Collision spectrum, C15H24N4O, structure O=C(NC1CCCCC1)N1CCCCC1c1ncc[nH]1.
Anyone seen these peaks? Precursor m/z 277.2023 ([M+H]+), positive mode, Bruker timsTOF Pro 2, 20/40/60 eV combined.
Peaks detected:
152.119=1.00 "C8H14N3+"; 84.082=0.76 "C5H10N+"; 69.046=0.14 "C3H5N2+"; 135.093=0.04 "C8H11N2+"
